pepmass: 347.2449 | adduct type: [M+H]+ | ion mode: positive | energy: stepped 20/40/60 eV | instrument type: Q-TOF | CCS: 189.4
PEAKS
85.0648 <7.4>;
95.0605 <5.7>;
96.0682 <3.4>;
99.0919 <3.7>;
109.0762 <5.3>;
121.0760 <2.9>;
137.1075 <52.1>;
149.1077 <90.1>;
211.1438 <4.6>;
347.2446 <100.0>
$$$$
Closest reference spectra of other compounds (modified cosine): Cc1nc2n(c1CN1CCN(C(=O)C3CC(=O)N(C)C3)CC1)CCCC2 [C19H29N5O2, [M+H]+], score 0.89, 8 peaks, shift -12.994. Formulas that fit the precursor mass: C12H30N10S (+0.2 ppm), C19H30N4O2 (+2.2 ppm), C19H38OS2 (+3.5 ppm), C18H34O6 (+6.0 ppm), C19H35FO2S (+9.9 ppm); 18 CHNOPSFCl formulas within 10 ppm. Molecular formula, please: C19H30N4O2. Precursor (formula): C19H31N4O2+. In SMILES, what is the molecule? Cc1nc2n(c1CN1CCN(C(=O)C3OCCC3C)CC1)CCCC2.
